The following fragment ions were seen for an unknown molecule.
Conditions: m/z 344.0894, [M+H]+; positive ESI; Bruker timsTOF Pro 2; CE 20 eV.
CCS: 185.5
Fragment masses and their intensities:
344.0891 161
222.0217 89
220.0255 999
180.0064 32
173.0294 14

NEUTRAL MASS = 343.0813
PRECURSOR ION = C17H18N3OS2+
FRAGMENTS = 220.0255 C11H10NS2+
FORMULA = C17H17N3OS2
RDBE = 11
GROUPS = thioether; benzene ring; thiazole; pyrimidine
SMILES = CSc1ccc(-c2csc(Cn3c(C)cc(C)nc3=O)n2)cc1
NAME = 4,6-dimethyl-1-({4-[4-(methylsulfanyl)phenyl]-1,3-thiazol-2-yl}methyl)-1,2-dihydropyrimidin-2-one
